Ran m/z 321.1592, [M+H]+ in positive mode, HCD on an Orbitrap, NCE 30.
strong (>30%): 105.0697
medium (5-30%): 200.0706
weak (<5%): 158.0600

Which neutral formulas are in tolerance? C20H20N2O2 (-1.7 ppm), C12H22ClFN6O (-2.6 ppm), C14H25ClF4O (-3.4 ppm), C13H20N8S (-3.9 ppm); 17 CHNOPSFCl formulas within 5 ppm
Molecular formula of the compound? C20H20N2O2
functional_groups: amide, benzene ring
Any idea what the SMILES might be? Cc1ccccc1CNC(=O)CCc1conc1-c1ccccc1
Compound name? N-[(2-METHYLPHENYL)METHYL]-3-(3-PHENYL-1,2-OXAZOL-4-YL)PROPANAMIDE
